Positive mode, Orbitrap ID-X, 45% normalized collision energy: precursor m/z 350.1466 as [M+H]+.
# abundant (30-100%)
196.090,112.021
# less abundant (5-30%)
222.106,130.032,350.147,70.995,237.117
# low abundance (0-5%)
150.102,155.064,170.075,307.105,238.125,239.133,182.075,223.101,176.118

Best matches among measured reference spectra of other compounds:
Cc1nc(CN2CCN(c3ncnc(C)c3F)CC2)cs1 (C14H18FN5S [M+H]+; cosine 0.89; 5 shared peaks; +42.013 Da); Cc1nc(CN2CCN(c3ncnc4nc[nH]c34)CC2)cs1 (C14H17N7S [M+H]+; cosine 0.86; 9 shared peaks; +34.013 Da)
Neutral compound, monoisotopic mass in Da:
349.1395
Formulas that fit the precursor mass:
C16H23N5S2 (-0.5 ppm), C15H25ClFN3OS (+0.7 ppm), C8H16F5N9O (-1.4 ppm), C15H27NO4S2 (+3.4 ppm); 30 CHNOPSFCl formulas within 5 ppm
Which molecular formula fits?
C16H23N5S2
Functional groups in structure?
tertiary amine; thioether; piperazine; thiazole; pyrimidine
Resolved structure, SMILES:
C(c1csc(C)n1)N1CCN(c2cc(CC)nc(SC)n2)CC1
